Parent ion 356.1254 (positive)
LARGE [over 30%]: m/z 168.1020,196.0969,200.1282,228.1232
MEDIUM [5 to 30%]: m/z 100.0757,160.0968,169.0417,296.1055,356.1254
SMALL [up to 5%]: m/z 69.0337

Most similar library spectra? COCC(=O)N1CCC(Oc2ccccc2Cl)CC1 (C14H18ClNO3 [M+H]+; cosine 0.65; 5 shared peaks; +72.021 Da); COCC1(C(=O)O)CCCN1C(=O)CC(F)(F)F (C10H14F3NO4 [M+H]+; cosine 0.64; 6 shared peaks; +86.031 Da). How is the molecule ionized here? [M+H]+. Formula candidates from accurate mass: C17H22ClNO5 (-1.5 ppm), C10H21F4N3O4S (-2.2 ppm), C18H23ClFNOS (+2.3 ppm), C17H23FNO2PS (+2.8 ppm), C18H26ClNS2 (-3.9 ppm); 39 CHNOPSFCl formulas within 5 ppm. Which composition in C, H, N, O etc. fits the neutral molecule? C17H22ClNO5. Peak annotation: 228.1232 C11H18NO4+, 200.1282 C10H18NO3+, 168.1020 C9H14NO2+. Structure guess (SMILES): COC(=O)C1CC(OC)CN1C(=O)C(C)(C)Oc1ccc(Cl)cc1. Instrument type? Orbitrap ID-X. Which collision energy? 15% (normalized).
